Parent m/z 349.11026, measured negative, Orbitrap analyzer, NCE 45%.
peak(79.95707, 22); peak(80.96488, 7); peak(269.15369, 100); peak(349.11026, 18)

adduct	[M-H]-
neutral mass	350.1188
formula	C18H22O5S
fragments	269.15369 C18H21O2-; 80.96488 HO3S-; 79.95707 O3S-
diagnostic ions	79.95707 = SO3 radical anion
class	Lipids and lipid-like molecules > Steroids and steroid derivatives > Sulfated steroids
np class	Terpenoids; Steroids; Estrane steroids
smiles	CC12CCC3c4ccc(OS(=O)(=O)O)cc4CCC3C1CCC2=O
name	Estrone sulfate
main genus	Homo
